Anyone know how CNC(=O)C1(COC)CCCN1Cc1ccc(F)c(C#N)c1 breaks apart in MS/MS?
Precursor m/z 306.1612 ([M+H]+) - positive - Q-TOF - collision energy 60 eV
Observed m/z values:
M/Z, relative abundance, Annotation
107.029, 0.35, C7H4F+
108.027, 0.08, 
134.041, 1.00, C8H5FN+
